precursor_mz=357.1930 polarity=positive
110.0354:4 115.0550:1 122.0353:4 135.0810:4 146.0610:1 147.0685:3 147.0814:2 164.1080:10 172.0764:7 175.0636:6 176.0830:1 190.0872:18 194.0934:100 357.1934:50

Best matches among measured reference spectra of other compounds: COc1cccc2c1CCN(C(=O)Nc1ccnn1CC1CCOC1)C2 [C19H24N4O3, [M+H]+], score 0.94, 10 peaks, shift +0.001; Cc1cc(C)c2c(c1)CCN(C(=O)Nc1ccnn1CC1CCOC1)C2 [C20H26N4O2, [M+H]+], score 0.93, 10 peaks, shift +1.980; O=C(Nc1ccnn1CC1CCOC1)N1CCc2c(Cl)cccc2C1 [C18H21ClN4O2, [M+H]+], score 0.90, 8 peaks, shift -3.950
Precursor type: [M+H]+
Write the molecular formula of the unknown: C19H24N4O3
For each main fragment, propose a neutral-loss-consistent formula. 194.0934 C9H12N3O2+; 190.0872 C11H12NO2+; 172.0764 C11H10NO+; 164.1080 C10H14NO+; 122.0353 C5H4N3O+
Substructure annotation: methoxy, urea, benzene ring, pyrazole
SMILES: COc1ccc2c(c1)CN(C(=O)Nc1ccnn1CC1CCOC1)CC2
Instrument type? Bruker timsTOF Pro 2
CE: stepped 20/40/60 eV
CCS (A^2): 190.4
